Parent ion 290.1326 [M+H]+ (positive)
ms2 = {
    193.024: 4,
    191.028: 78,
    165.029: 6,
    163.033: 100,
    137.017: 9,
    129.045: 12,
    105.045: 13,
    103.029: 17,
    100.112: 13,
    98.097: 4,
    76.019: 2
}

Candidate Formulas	C15H19N3OS (+1.5 ppm), C13H24NO2PS (-4.2 ppm), C10H19F4N3S (+6.0 ppm), C17H17F2NO (-8.6 ppm); 26 CHNOPSFCl formulas within 10 ppm
Formula	C15H19N3OS
Fragments	191.028 C9H7N2OS+; 163.033 C8H7N2S+; 103.029 C6H3N2+
Smiles	CC(Sc1cc(C#N)ccn1)C(=O)N1CCCCCC1
Instrument	Bruker timsTOF Pro 2
Collision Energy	20/40/60 eV combined
Ccs	169.3
